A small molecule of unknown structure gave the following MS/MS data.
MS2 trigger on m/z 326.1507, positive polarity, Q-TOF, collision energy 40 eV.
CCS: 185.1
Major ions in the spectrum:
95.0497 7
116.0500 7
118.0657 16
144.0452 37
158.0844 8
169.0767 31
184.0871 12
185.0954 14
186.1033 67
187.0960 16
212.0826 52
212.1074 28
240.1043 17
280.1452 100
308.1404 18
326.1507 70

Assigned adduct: [M+H]+. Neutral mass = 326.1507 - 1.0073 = 325.1434 Da.
39 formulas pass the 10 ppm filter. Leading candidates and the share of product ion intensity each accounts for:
C9H21FN7O3P +2.1 ppm, 95%
C18H19N3O3 +2.4 ppm, 96%
C10H23N5O5S +4.4 ppm, 80%
C12H20N7O2P +5.6 ppm, 84%
C11H16FN9O2 +7.1 ppm, 92%
Formula C18H19N3O3 matches the most product ion signal (+2.4 ppm, 11 rings plus double bonds).
Product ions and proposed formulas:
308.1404 C18H18N3O2+, loss of water (H2O)
280.1452 C17H18N3O+, loss of formic acid (or H2O + CO) (CH2O2)
212.0826 C12H10N3O+, loss of C6H10O2
186.1033 C11H12N3+, loss of C7H8O3
169.0767 C11H9N2+, loss of C7H11NO3
144.0452 C9H6NO+, loss of C9H14N2O2
118.0657 C8H8N+, loss of C10H12N2O3
Suggested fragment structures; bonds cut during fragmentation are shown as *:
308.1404 *C(=O)C1CCC(C(=O)Nc2cccc(-c3ccnc(C)n3)c2)C1
280.1452 *C1CCC(C(=O)Nc2cccc(-c3ccnc(C)n3)c2)C1
212.0826 *C(=O)Nc1cccc(-c2ccnc(C)n2)c1
186.1033 *Nc1cccc(-c2ccnc(C)n2)c1
Our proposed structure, c1(-c2cccc(NC(=O)C3CCC(C(=O)O)C3)c2)ccnc(C)n1, matches the formula C18H19N3O3.
